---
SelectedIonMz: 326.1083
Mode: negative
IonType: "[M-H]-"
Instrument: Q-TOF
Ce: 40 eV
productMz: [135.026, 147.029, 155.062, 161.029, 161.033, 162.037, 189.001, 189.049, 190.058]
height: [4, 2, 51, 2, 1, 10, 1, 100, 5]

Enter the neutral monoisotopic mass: 327.1154
Precursor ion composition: C16H16N5OS-
Anyone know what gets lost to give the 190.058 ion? C6H6N3O
Proposed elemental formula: C16H17N5OS
What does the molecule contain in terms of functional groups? urea, benzene ring, imidazole, thiazole
Translate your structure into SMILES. Cc1ccccc1-c1cnc(NC(=O)NCc2nccn2C)s1
